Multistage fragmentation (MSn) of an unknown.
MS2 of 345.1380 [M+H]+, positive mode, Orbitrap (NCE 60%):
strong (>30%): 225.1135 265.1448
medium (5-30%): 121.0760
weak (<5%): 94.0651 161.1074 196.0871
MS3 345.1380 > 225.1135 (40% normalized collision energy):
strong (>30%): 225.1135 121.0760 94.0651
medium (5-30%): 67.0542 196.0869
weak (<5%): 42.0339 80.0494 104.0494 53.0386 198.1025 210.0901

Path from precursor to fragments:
C17H21N4O2S+ -(C4H8O2S)-> C13H13N4+
Question: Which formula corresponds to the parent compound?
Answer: C17H20N4O2S
Question: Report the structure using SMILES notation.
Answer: CS(=O)(=O)C1CCN(c2nc(-c3cccnc3)nc3c2CCC3)C1
